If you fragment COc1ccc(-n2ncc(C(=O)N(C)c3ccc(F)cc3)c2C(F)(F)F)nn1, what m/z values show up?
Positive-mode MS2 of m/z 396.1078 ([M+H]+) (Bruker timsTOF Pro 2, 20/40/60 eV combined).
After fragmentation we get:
376.1028 ... 1000 C17H13F3N5O2+, 396.1082 ... 559 C17H14F4N5O2+, 253.0540 ... 307 C10H7F2N4O2+, 205.0531 ... 95, 109.0409 ... 47, 124.0564 ... 47, 252.0454 ... 45, 248.0635 ... 45 C12H8F2N3O+, 233.0480 ... 45 C10H6FN4O2+, 178.0445 ... 36, 185.0466 ... 35, 251.0383 ... 35 C10H5F2N4O2+
Ion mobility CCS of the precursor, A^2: 183.3
